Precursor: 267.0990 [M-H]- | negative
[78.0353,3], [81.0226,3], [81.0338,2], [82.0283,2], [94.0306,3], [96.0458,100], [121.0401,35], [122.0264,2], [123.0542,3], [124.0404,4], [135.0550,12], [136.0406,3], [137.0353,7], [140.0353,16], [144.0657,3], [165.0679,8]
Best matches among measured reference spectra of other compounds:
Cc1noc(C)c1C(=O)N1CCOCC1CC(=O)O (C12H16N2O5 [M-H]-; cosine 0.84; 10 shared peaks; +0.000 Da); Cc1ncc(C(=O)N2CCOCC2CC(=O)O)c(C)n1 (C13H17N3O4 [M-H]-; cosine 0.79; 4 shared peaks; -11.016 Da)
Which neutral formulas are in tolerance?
C18H14F2 (-0.3 ppm), C12H16N2O5 (+1.3 ppm), C10H21O6P (-4.8 ppm), C11H21ClO5 (-5.5 ppm), C10H13FN6O2 (-7.9 ppm); 22 CHNOPSFCl formulas within 10 ppm
Molecular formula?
C12H16N2O5
Which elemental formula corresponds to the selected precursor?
C12H15N2O5-
Product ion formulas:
165.0679 C8H9N2O2-; 140.0353 C6H6NO3-; 137.0353 C6H5N2O2-; 136.0406 C7H6NO2-; 135.0550 C7H7N2O-; 124.0404 C6H6NO2-; 121.0401 C6H5N2O-; 96.0458 C5H6NO-
Name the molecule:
4-(3,5-dimethyl-1,2-oxazole-4-carbonyl)-2-methylmorpholine-2-carboxylic acid
2D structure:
Cc1noc(C)c1C(=O)N1CCOC(C)(C(=O)O)C1
Instrument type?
Bruker timsTOF Pro 2
Collision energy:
40 eV
CCS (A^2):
158.2
